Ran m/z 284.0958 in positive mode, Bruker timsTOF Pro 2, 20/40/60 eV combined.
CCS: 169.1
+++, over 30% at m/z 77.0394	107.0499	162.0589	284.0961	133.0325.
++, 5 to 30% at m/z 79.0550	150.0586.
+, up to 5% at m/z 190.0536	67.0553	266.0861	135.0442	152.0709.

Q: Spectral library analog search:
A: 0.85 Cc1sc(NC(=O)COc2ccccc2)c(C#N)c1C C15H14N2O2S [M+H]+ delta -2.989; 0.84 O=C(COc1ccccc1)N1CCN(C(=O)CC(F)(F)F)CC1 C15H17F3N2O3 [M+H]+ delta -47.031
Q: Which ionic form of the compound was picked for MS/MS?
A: [M+H]+
Q: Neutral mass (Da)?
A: 283.0878
Q: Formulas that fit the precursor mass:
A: C13H17NO4S (+2.5 ppm), C10H15F2NO6 (+6.3 ppm), C9H17NO9 (-6.4 ppm), C14H18FNS2 (+7.3 ppm); 25 CHNOPSFCl formulas within 10 ppm
Q: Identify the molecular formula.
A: C13H17NO4S
Q: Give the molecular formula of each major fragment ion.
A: 162.0589 C6H12NO2S+; 107.0499 C7H7O+; 77.0394 C6H5+
Q: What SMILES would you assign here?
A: O=C(COc1ccccc1)NC1CCS(=O)(=O)CC1
